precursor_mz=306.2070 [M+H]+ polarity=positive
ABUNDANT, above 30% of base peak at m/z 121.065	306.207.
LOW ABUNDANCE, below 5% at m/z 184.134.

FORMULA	C18H27NO3
FRAGMENTS	121.065 C8H9O+
GROUPS	alcohol, methoxy, tertiary amine, benzene ring, piperidine
SMILES	CCOC1CC(O)C12CCN(Cc1ccc(OC)cc1)CC2
NAME	3-ethoxy-7-[(4-methoxyphenyl)methyl]-7-azaspiro[3.5]nonan-1-ol
INSTRUMENT	Bruker timsTOF Pro 2
COLLISION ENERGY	20 eV
CCS	175.0
